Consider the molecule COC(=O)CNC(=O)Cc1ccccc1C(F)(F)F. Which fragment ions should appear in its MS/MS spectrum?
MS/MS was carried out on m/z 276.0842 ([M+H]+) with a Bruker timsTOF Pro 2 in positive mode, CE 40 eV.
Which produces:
m/z (Th);abundance
179.0515;2
168.0627;3
159.0427;100
148.0565;10
146.0415;6
139.0370;3
137.0412;3
109.0457;16
90.0562;3
CCS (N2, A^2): 152.9
